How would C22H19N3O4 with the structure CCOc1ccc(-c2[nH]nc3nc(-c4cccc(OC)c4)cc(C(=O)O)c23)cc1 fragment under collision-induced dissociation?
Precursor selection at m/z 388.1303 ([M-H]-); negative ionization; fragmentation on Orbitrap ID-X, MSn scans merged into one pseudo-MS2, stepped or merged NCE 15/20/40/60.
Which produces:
> 30 %: m/z 270.0559, 300.0777 [C18H10N3O2-], 315.1012, 344.1398 [C21H18N3O2-]
5–30 %: m/z 182.0476, 208.0506 [C12H6N3O-], 242.0611, 314.0926 [C19H12N3O2-]
